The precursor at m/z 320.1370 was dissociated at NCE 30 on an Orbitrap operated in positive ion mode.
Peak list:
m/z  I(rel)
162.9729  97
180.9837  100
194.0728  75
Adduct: [M+Na]+
Formula: C17H19N3O2
Precursor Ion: C17H19N3NaO2+
Smiles: C1CN(c2nc(C)cc(C(=O)OC)n2)CC1c1ccccc1
